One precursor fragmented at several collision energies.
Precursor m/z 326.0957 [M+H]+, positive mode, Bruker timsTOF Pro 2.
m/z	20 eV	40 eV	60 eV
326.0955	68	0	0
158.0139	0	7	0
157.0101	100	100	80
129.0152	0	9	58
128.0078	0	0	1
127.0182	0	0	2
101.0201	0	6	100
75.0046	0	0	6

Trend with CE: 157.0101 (C7H3F2O2+) dominant early, 101.0201 (C5H3F2+) dominant late.
Question: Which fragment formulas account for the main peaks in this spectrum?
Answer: 157.0101 C7H3F2O2+; 129.0152 C6H3F2O+; 101.0201 C5H3F2+
Question: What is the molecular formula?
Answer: C14H13F2N3O4
Question: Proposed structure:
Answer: O=C(c1ccc(F)c(O)c1F)N1CCC(c2n[nH]c(=O)o2)CC1
